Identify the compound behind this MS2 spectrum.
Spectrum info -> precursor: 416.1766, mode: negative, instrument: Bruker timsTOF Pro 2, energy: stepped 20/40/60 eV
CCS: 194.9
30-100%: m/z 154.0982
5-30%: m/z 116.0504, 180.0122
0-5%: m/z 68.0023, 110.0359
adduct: [M-H]-
neutral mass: 417.1835
formula: C20H27N5O3S
smiles: CCN(CC)Cc1nc(C2(NS(=O)(=O)c3cc(C#N)ccc3C)CCCC2)no1
